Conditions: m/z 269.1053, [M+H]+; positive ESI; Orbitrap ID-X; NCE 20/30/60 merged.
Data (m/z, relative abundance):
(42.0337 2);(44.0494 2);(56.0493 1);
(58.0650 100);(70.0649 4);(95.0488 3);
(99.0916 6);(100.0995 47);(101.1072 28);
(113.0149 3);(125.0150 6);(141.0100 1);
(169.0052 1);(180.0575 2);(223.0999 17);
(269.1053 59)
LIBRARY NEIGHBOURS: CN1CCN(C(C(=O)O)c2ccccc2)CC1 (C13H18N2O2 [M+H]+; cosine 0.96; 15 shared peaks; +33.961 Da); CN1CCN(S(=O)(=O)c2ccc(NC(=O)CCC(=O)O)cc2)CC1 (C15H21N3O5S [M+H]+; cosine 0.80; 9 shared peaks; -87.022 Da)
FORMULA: C13H17ClN2O2
NEUTRAL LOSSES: CH2O2 (formic acid (or H2O + CO)) to 223.0999
SMILES: CN1CCN(C(C(=O)O)c2cccc(Cl)c2)CC1
